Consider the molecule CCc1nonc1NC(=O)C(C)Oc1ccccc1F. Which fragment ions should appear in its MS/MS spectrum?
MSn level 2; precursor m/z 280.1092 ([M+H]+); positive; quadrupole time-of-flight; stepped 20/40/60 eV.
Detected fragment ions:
[69.0084,5] [C2HN2O+]  [69.0448,16] [C3H5N2+]
[72.0446,6] [C3H6NO+]  [75.0229,9] [C6H3+]
[91.0543,20] [C7H7+]  [95.0292,21] [C6H4F+]
[97.0404,4]  [109.0451,19] [C7H6F+]
[111.0607,10] [C7H8F+]  [119.0493,4] [C8H7O+]
[123.0554,10]  [138.0792,8]
[139.0559,100] [C8H8FO+]  [140.0826,11]
[168.0774,32]  [280.1085,5] [C13H15FN3O3+]
